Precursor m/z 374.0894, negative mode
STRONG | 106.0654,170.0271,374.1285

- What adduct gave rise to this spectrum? [M+Cl]-
- Formula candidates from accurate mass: C16H16F3N3O2 (+1.6 ppm), C8H20F3N5O4S (+3.5 ppm), C10H21N5O6S (-3.7 ppm); 33 CHNOPSFCl formulas within 5 ppm
- So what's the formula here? C16H16F3N3O2
- Index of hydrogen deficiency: 9
- Enter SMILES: o1c(C)cc(C(=O)NC2CN(c3cc(C(F)(F)F)ccn3)C2)c1C
- Which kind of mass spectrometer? Orbitrap ID-X
- Energy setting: NCE 15/20/60 merged
